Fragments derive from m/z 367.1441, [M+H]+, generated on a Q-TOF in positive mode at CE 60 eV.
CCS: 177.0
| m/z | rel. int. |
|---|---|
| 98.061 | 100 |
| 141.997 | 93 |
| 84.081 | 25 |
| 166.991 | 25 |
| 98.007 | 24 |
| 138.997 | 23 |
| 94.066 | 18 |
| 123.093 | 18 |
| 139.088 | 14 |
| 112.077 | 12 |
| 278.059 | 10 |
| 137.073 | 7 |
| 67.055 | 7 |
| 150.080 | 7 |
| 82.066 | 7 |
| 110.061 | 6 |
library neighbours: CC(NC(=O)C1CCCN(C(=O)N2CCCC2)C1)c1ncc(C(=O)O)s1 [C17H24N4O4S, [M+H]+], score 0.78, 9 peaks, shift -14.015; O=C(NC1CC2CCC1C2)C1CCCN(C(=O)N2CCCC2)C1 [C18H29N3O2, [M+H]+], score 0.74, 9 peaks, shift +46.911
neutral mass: 366.1362
formula: C16H22N4O4S
fragments: 166.991 C6H3N2O2S+, 141.997 C5H4NO2S+, 138.997 C5H3N2OS+, 123.093 C7H11N2+, 98.061 C5H8NO+, 98.007 C4H4NS+, 94.066 C6H8N+, 84.081 C5H10N+
diagnostic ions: 84.081 = tetrahydropyridinium (piperidine type)
smiles: O=C(O)c1csc(CNC(=O)C2CCCN(C(=O)N3CCCC3)C2)n1
